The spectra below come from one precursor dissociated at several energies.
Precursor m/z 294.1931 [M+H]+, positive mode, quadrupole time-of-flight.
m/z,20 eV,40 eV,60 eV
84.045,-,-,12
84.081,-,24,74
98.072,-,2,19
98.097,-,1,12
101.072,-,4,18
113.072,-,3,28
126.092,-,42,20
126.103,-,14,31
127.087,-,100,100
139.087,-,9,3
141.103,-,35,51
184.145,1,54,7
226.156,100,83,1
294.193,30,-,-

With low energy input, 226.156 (C11H20N3O2+) is the prominent product ion; with high energy input, 127.087 (C6H11N2O+) is.
{"fragments": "226.156 C11H20N3O2+, 184.145 C9H18N3O+, 141.103 C7H13N2O+, 127.087 C6H11N2O+, 126.103 C6H12N3+, 126.092 C7H12NO+, 113.072 C5H9N2O+, 101.072 C4H9N2O+", "formula": "C14H23N5O2", "name": "4-acetyl-N-[1-(1H-imidazol-1-yl)propan-2-yl]-1,4-diazepane-1-carboxamide", "smiles": "C(C)(Cn1ccnc1)NC(=O)N1CCCN(C(C)=O)CC1"}
